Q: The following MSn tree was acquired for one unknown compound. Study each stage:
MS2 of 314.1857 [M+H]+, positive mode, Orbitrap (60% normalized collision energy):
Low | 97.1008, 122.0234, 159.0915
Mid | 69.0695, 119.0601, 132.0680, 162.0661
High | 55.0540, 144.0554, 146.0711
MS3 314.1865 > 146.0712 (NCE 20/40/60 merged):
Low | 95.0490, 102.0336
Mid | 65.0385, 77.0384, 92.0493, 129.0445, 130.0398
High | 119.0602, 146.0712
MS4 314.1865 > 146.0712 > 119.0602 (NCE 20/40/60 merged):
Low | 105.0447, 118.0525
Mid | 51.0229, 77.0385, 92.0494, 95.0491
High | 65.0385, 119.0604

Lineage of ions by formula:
C18H24N3O2+ -(C10H16O2)-> C8H8N3+ -(CHN)-> C7H7N2+
- What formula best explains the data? C18H23N3O2
- Structure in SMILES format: CCOC(=O)c1nc2ccccc2nc1NC1CCC(C)CC1
